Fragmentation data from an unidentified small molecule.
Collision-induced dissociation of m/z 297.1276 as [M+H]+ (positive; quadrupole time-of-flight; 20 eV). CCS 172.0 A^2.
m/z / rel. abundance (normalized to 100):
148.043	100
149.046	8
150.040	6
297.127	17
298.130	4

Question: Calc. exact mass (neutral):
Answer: 296.1195
Question: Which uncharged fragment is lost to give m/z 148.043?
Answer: C9H11NO
Question: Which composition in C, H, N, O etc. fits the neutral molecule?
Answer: C14H20N2O3S
Question: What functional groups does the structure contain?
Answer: amide, sulfone, tertiary amine, benzene ring
Question: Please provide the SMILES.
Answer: Cc1cccc(C)c1NC(=O)CN1CCS(=O)(=O)CC1
